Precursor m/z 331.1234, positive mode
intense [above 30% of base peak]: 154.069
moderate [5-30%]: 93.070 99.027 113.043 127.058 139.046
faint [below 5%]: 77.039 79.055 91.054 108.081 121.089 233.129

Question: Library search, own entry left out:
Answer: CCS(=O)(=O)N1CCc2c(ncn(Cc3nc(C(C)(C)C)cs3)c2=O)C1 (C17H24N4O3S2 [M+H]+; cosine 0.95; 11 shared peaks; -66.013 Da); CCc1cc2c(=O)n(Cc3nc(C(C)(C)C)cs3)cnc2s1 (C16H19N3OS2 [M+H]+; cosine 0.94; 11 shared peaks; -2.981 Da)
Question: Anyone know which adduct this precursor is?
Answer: [M+H]+
Question: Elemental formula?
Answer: C16H18N4O2S
Question: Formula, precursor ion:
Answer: C16H19N4O2S+
Question: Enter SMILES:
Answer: CC(C)(C)c1csc(Cn2c(=O)c(C#N)cn(C3CC3)c2=O)n1
Question: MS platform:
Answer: Bruker timsTOF Pro 2
Question: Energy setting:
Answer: 40 eV
Question: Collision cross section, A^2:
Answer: 180.1
